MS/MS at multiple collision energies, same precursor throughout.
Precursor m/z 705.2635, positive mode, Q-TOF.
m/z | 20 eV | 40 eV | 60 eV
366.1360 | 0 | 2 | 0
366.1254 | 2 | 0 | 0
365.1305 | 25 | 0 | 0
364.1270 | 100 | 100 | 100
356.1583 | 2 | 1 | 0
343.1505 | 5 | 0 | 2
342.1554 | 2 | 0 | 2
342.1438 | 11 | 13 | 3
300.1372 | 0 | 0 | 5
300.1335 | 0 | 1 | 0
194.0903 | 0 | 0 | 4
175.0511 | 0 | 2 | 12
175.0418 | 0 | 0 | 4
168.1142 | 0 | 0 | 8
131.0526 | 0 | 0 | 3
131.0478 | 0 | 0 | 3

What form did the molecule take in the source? [2M+Na]+. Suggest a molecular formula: C18H19N3O4. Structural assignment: Cc1nc(C2CCCN(C(=O)C3Cc4ccccc4C(=O)O3)C2)no1.
